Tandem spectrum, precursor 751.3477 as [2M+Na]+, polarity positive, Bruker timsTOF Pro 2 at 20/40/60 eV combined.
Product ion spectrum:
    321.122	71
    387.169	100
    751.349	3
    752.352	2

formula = C22H24N2O3
smiles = O=C(CN1C(=O)C2C3C=CC(C3)C2C1=O)NCC1(c2ccccc2)CCC1
